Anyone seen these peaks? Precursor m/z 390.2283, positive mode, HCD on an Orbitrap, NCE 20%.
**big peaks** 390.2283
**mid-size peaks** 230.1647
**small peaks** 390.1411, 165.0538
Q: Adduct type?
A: [M+H]+
Q: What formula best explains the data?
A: C23H27N5O
Q: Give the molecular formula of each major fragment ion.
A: 230.1647 C14H20N3+
Q: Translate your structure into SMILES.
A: c1nc(C2CCC2)cc(N2CCC(Cn3c(C)nc4ccccc4c3=O)CC2)n1
